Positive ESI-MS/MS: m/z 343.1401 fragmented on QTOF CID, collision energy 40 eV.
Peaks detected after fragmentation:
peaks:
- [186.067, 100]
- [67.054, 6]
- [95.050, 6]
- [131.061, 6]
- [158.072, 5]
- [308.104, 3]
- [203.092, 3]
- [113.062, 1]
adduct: [M+H]+
neutral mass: 342.1328
precursor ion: C17H19N4O4+
fragments: 186.067 C10H8N3O+; 95.050 C6H7O+; 67.054 C5H7+
formula: C17H18N4O4
rdbe: 11
groups: carboxylic acid; amide; benzene ring; pyrazole
smiles: C1(C(=O)Nc2ccccc2-n2ccc(C(N)=O)n2)CCC(C(=O)O)C1
